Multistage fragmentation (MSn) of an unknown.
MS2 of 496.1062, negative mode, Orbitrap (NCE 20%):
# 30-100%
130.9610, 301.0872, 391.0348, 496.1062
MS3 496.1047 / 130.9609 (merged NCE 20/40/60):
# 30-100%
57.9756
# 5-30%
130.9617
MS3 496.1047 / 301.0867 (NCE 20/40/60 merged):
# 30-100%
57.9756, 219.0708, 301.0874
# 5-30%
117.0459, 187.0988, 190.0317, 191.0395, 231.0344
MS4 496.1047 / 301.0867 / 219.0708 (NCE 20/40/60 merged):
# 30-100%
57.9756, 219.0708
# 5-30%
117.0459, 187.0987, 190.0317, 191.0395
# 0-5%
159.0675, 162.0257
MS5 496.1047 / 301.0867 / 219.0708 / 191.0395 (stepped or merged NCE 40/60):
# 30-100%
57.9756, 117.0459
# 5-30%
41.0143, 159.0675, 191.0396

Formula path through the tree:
C22H22N7OS3-, minus C20H21N4OS gives C2HN3S2-
Question: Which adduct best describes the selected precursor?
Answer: [M-H]-
Question: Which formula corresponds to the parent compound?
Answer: C22H23N7OS3
Question: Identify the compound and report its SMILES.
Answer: CCn1c(SCC(=O)Nc2nnc(SCc3cccc(C)c3)s2)nnc1-c1ccc(N)cc1
